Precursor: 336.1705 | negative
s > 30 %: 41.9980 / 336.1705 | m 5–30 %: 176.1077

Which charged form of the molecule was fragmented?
[M-H]-
What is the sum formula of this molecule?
C20H23N3O2
Which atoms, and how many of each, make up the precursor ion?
C20H22N3O2-
Write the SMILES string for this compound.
CC1=NN(C(=O)c2ccc(C(C)(C)C)cc2)C(O)(c2cccnc2)C1
Instrument:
Orbitrap ID-X
Which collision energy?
stepped or merged NCE 20/30/60
